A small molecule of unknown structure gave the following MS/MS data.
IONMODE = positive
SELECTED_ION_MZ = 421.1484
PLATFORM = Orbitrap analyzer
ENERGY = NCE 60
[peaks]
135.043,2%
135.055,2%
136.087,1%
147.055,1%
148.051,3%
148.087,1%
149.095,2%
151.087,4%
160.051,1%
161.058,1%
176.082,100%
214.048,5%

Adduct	[M+H]+
Formula	C20H19F3N4O3
Smiles	O=C(Nc1ccc(N(C)CCOC)nc1)c1nc(-c2ccccc2)oc1C(F)(F)F
Name	DGAT1-IN-3
